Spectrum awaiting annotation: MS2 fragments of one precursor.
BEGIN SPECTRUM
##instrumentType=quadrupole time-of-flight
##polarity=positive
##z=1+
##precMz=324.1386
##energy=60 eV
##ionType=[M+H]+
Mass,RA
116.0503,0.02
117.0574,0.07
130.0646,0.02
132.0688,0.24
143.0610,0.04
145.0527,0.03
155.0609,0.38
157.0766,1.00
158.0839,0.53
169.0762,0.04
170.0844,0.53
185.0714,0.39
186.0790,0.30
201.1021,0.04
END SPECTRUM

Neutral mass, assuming [M+H]+: 324.1386 - 1.0073 = 323.1313 Da.
Accurate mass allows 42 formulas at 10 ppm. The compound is C15H21N3O3S (+3.0 ppm, 7 rings plus double bonds).
Proposed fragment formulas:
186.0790 C11H10N2O+, loss of C4H12NO2S
185.0714 C11H9N2O+, loss of C4H13NO2S
158.0839 C10H10N2+, loss of C5H12NO3S
157.0766 C10H9N2+, loss of C5H13NO3S
155.0609 C10H7N2+, loss of C5H15NO3S
Verdict: CCCS(=O)(=O)NC(c1ccc(OC)cc1)c1nccn1C (formula C15H21N3O3S).
